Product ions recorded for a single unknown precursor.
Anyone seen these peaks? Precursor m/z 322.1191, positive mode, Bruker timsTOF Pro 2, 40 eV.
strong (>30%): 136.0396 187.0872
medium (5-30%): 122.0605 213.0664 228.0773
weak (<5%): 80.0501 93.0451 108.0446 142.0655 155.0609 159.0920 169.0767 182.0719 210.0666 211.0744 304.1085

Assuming [M+H]+, what neutral mass results? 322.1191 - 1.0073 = 321.1118 Da.
Against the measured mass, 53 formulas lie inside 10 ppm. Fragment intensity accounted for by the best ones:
C9H17FN7O3P +1.2 ppm, 100%
C18H15N3O3 +1.5 ppm, 100%
C15H16FN3O4 -2.1 ppm, 98%
C12H16N7O2P +4.7 ppm, 100%
C11H12FN9O2 +6.3 ppm, 99%
Equal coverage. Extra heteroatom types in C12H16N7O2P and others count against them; C18H15N3O3 stands (+1.5 ppm, RDBE 13).
Top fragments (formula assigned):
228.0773 C12H10N3O2+, loss of C6H6O
213.0664 C12H9N2O2+, loss of C6H7NO
187.0872 C11H11N2O+, loss of C7H5NO2
136.0396 C7H6NO2+, loss of C11H10N2O
93.0451 C5H5N2+, loss of C13H11NO3
Likely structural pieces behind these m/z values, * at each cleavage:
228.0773 *c1ccc(NC(=O)c2ccc(C)[nH]c2=O)cn1
213.0664 *C(=O)Nc1ccc(Oc2ccccc2)nc1
187.0872 *Nc1ccc(Oc2ccccc2)nc1
136.0396 *C(=O)c1ccc(C)[nH]c1=O
The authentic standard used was 6-methyl-2-oxo-N-(6-phenoxypyridin-3-yl)-1,2-dihydropyridine-3-carboxamide, C18H15N3O3, SMILES Cc1ccc(C(=O)Nc2ccc(Oc3ccccc3)nc2)c(=O)[nH]1.
